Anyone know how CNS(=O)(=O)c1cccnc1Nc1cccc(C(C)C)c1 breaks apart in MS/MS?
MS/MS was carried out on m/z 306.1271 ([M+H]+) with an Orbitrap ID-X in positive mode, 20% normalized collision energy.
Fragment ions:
306.1272,100 / 233.0380,12 / 275.0850,6 / 227.1180,4 / 169.0761,3
